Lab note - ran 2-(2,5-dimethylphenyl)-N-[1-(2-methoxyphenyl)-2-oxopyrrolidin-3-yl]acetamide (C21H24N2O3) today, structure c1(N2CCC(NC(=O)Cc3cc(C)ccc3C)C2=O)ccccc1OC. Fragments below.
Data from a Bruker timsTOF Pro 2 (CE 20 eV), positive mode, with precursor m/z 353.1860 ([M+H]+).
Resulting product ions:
strong: m/z 207.1136 [C11H15N2O2+]
medium: m/z 353.1869 [C21H25N2O3+] 136.0761 [C8H10NO+] 190.0870 [C11H12NO2+] 335.1764 [C21H23N2O2+]
weak: m/z 119.0860 [C9H11+]
CCS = 187.4
